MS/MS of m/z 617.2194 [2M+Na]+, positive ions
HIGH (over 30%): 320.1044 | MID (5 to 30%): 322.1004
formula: C13H19N3O3S
rdbe: 6
instrument: Bruker timsTOF Pro 2
collision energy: 20 eV
ccs: 255.7
